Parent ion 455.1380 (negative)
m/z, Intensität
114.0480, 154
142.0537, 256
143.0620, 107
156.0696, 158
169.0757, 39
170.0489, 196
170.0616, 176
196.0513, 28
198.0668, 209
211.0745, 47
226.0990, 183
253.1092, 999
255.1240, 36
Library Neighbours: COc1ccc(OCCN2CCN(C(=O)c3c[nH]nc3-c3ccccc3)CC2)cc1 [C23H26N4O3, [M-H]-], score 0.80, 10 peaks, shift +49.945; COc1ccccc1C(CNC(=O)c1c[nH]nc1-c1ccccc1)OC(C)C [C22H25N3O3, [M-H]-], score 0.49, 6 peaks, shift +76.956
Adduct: [M+HCOO]-
Formula: C21H22N4O3S
Smiles: C1CN(C(=O)c2c[nH]nc2-c2ccccc2)CCN1S(=O)(=O)Cc1ccccc1
Instrument: Bruker timsTOF Pro 2
Collision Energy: 60 eV
Ccs: 281.4
